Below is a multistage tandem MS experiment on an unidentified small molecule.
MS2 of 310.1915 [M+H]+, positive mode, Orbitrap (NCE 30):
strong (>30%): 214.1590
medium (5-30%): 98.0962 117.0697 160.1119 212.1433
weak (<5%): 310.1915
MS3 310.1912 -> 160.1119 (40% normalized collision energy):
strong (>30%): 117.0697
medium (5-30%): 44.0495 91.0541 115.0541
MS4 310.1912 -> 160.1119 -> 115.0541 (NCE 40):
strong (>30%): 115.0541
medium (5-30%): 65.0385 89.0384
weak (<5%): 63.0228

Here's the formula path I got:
C19H24N3O+ -(C8H10N2O)-> C11H14N+ -(C2H7N)-> C9H7+
FORMULA	C19H23N3O
SMILES	c1cnc(OCC2CCCN(C3Cc4ccccc4C3)C2)nc1
